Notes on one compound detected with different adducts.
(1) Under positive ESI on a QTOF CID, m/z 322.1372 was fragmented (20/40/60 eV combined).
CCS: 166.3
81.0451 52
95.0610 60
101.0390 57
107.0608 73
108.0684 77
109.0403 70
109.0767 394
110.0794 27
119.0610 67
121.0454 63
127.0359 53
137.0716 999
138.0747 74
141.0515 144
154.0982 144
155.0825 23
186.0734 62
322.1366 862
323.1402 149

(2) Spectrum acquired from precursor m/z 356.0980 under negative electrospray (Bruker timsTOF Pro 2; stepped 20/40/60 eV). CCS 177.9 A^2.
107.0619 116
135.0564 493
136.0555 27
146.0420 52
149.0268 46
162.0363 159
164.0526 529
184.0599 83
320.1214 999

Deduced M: 321.1299 from 322.1372 as [M+H]+; 321.1286 from 356.0980 as [M+Cl]-.
1. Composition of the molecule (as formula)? C16H17F2N3O2
2. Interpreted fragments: from the [M+H]+ precursor, 186.0734 C9H10F2NO+; 141.0515 C8H7F2+; 108.0684 C6H8N2+; 107.0608 C6H7N2+; 101.0390 C8H5+
3. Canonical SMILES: O=C(CCc1cc(F)ccc1F)NC1(c2ncc[nH]2)CCOC1
